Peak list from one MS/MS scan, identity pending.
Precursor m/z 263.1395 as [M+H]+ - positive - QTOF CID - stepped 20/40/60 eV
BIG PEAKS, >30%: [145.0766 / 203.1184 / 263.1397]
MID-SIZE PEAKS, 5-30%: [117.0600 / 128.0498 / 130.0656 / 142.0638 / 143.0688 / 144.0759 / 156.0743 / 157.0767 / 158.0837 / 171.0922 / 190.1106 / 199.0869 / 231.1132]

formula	C14H18N2O3
smiles	COCCn1ccc2cc(NC(=O)COC)ccc21
